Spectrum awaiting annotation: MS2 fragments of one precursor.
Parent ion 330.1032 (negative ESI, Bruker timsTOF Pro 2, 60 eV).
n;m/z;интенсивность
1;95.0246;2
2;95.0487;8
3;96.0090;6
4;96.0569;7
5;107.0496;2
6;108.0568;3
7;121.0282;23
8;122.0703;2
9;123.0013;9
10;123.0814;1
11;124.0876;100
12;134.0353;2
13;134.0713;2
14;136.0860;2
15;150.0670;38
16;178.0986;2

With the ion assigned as [M-H]-, the free molecule has mass 330.1032 + 1.0073 = 331.1105.
Accurate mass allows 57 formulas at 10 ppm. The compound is C15H17N5O2S (+0.5 ppm, 10 rings plus double bonds).
Fragments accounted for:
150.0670 C7H8N3O-, loss of C8H8N2OS
124.0876 C6H10N3-, loss of C9H6N2O2S
123.0013 C5H3N2S-, loss of C10H13N3O2
96.0569 C4H6N3-, loss of C11H10N2O2S
Annotated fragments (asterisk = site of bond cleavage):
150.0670 *C(=O)Nc1cc(CCC)[nH]n1
124.0876 *Nc1cc(CCC)[nH]n1
96.0569 *Cc1cc(N*)n[nH]1
The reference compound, CCCc1cc(NC(=O)CCc2nc(-c3ccsc3)no2)n[nH]1, has the formula C15H17N5O2S.
